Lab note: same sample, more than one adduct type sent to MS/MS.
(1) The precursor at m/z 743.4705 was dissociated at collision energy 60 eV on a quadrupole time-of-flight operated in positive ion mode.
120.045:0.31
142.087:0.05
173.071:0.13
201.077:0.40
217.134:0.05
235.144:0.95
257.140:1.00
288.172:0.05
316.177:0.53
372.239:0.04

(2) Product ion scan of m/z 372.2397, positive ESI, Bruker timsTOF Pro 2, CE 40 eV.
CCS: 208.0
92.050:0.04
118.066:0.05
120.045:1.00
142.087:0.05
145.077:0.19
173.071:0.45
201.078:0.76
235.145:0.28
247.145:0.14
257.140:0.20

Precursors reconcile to 371.2316 from 743.4705 as [2M+H]+, 371.2324 from 372.2397 as [M+H]+.
FORMULA	C20H29N5O2
FRAGMENTS	from the [M+H]+ precursor, 257.140 C14H17N4O+, 235.145 C13H19N2O2+, 201.078 C10H9N4O+, 173.071 C10H9N2O+, 120.045 C7H6NO+
SMILES	CC(C)(C)n1cc(CNc2ccc(C(=O)N3CCC(CO)CC3)cc2)nn1
NAME	[1-(4-{[(1-tert-butyl-1H-1,2,3-triazol-4-yl)methyl]amino}benzoyl)piperidin-4-yl]methanol
